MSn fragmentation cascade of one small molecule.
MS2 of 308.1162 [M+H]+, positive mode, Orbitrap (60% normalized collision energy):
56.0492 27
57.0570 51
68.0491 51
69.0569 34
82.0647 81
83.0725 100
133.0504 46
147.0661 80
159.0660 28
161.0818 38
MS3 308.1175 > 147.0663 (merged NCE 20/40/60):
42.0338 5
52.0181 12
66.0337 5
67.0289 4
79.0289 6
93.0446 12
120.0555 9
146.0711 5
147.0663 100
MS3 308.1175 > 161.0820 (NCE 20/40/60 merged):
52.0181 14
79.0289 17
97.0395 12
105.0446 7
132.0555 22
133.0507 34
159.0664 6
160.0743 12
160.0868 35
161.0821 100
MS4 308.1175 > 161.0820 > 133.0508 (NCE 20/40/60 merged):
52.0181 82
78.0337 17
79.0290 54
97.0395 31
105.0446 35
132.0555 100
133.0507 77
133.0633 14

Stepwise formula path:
C13H18N5O2S+ -(C6H11NO2S)-> C7H7N4+
C13H18N5O2S+ -(C5H9NO2S)-> C8H9N4+ -(C2H4)-> C6H5N4+
Neutral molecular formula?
C13H17N5O2S
Identify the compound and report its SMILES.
N#Cc1nccnc1N1CCCN(S(=O)(=O)C2CC2)CC1
